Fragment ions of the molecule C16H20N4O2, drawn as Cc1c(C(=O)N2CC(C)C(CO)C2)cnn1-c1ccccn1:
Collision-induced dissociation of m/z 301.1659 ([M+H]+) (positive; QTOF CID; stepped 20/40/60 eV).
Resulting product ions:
186.067 100 [C10H8N3O+]
301.167 68 [C16H21N4O2+]
78.034 15 [C5H4N+]
145.040 8 [C8H5N2O+]
119.061 3
Collision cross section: 171.8
